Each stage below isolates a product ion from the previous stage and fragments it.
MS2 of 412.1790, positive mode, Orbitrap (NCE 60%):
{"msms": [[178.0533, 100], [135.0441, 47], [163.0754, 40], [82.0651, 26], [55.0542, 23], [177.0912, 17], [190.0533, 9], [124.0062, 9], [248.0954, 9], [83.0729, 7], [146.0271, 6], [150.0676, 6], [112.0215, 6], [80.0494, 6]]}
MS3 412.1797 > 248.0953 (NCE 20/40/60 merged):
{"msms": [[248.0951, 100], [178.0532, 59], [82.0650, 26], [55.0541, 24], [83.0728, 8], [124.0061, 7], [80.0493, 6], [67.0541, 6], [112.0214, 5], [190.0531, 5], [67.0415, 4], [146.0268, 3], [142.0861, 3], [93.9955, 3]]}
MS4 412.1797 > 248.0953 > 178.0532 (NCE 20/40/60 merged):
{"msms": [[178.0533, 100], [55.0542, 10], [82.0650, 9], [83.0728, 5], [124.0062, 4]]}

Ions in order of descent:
C20H30NO6S+ -(C10H12O2)-> C10H18NO4S+ -(C4H6O)-> C6H12NO3S+
ADDUCT: [M+H]+
FORMULA: C20H29NO6S
SMILES: COC(=O)C1CCN(S(=O)(=O)CCCOc2cccc3c2OC(C)(C)C3)CC1
